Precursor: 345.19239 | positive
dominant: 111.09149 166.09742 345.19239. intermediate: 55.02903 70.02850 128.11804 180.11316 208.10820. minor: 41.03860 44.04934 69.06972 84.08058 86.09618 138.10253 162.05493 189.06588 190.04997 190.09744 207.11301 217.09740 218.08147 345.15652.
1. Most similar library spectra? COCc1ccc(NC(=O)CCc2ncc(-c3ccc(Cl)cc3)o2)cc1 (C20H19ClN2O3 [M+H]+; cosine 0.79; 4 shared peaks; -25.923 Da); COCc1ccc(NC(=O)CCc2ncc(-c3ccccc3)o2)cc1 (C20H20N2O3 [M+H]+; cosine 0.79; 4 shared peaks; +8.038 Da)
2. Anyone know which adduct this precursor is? [M+H]+
3. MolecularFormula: C18H24N4O3
4. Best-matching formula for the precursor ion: C18H25N4O3+
5. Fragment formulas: 208.10820 C10H14N3O2+; 166.09742 C8H12N3O+; 111.09149 C6H11N2+
6. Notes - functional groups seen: amide, lactam, guanidine, benzene ring, piperidine
7. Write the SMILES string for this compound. CCOc1ccc(NC(=O)C2CC(=O)NC(N3CCCCC3)=N2)cc1
8. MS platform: Orbitrap ID-X, MSn scans merged into one pseudo-MS2
9. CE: NCE 20/40/45/60 merged
